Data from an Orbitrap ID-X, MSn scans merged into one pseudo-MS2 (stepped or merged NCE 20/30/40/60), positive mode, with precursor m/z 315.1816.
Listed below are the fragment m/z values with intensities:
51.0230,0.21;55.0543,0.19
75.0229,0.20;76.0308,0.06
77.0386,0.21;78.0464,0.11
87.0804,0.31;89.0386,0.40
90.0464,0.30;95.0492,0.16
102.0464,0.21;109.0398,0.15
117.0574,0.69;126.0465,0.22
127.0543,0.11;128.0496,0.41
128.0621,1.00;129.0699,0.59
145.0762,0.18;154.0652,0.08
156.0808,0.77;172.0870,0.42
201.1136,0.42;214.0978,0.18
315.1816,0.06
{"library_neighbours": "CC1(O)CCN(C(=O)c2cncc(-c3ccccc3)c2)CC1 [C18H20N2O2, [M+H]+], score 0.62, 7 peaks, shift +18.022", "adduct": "[M+H]+", "formula": "C17H22N4O2", "fragments": "201.1136 C11H13N4+, 172.0870 C10H10N3+, 87.0804 C5H11O+", "smiles": "COCC(C)(C)C(=O)N1CCc2c(nnn2-c2ccccc2)C1"}
